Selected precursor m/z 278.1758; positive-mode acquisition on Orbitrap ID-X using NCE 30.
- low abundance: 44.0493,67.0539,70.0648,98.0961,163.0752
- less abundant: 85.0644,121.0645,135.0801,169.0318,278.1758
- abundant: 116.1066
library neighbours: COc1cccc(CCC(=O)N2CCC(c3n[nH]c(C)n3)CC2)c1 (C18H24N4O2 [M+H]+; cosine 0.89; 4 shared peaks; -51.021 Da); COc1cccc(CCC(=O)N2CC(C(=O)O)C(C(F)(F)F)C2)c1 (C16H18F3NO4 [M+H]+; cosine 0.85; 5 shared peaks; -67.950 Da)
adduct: [M+H]+
neutral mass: 277.1678
candidate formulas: C9H23N7OS (+0.2 ppm), C13H24FNO4 (-1.5 ppm), C16H23NO3 (+2.6 ppm); 4 CHNOPSFCl formulas within 5 ppm
formula: C16H23NO3
precursor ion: C16H24NO3+
smiles: COc1cccc(CCC(=O)N(C)CC2CCCO2)c1
